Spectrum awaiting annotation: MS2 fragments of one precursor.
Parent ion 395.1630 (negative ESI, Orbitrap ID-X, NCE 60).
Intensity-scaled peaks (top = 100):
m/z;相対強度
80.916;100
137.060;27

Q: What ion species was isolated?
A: [M+Cl]-
Q: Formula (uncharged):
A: C21H28O5
Q: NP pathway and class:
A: Terpenoids > Steroids > Pregnane steroids
Q: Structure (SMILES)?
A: CC12CCC(=O)C=C1CCC1C2C(=O)CC2(C)C1CCC2(O)C(=O)CO
Q: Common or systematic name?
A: cortisone
